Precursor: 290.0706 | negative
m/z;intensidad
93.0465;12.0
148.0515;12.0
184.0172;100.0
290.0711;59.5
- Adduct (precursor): [M-H]-
- exact_mass_neutral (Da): 291.0775
- What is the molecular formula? C14H14ClN3O2
- Structure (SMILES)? n1c[nH]c2c1CCN(C(=O)c1ccc(Cl)cc1OC)C2
- Which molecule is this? 5-(4-CHLORO-2-METHOXYBENZOYL)-4,5,6,7-TETRAHYDRO-1H-IMIDAZO[4,5-C]PYRIDINE
- MS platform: Bruker timsTOF Pro 2
- Energy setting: 20 eV
- CCS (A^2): 164.5
